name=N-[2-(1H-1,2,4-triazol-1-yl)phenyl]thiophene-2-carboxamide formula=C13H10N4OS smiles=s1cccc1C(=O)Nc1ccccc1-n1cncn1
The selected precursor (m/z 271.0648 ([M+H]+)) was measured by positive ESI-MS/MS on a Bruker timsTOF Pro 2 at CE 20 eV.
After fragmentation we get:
s [30-100%]: m/z 110.991
m [5-30%]: m/z 253.055 / 271.066
